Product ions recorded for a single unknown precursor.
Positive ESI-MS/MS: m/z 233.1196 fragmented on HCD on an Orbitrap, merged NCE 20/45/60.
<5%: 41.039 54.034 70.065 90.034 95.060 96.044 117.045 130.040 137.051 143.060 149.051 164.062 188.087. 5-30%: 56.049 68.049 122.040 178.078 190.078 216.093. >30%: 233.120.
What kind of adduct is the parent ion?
[M+H]+
The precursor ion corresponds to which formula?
C12H14FN4+
What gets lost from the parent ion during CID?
H3N (ammonia) to 216.093
Based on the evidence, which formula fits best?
C12H13FN4
rdbe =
8
Which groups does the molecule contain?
primary amine, benzene ring, aryl fluoride
Please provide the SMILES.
NC1CCc2nnc(-c3ccccc3F)n2C1
